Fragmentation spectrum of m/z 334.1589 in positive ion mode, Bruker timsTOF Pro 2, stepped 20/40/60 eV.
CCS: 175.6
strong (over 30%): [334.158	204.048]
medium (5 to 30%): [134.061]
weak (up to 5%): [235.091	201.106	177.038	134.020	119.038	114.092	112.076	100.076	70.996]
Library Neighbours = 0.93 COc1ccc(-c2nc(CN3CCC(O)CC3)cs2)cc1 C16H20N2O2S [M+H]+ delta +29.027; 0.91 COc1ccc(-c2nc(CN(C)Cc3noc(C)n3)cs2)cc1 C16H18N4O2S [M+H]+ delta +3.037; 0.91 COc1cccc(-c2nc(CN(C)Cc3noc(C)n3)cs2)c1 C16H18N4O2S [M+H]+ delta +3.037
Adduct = [M+H]+
Neutral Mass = 333.1511
Formula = C17H23N3O2S
Precursor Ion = C17H24N3O2S+
Fragments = 204.048 C11H10NOS+
Groups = methoxy; secondary amine; tertiary amine; benzene ring; morpholine; thiazole
Name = {[2-(4-methoxyphenyl)-1,3-thiazol-4-yl]methyl}[(4-methylmorpholin-2-yl)methyl]amine
Smiles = COc1ccc(-c2nc(CNCC3CN(C)CCO3)cs2)cc1
